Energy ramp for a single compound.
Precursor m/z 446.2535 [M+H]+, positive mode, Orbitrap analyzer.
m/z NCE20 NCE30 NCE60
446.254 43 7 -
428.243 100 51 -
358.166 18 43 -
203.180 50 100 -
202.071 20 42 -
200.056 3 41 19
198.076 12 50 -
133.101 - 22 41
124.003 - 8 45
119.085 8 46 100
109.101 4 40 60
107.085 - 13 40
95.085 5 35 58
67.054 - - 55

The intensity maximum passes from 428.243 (C25H34NO5+) at low energy to 119.085 (C9H11+) at high energy.
FRAGMENTS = 428.243 C25H34NO5+; 358.166 C20H24NO5+; 203.180 C15H23+; 202.071 C8H12NO5+; 200.056 C8H10NO5+; 198.076 C9H12NO4+; 133.101 C10H13+; 124.003 C5H2NO3+
FORMULA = C25H35NO6
SMILES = CC=C(C)C1C=CC2CC(C)CC(C)C2C1C(O)=C1C(=O)NC(CC(C)(O)C(=O)O)C1=O
MAIN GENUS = Chaetomium
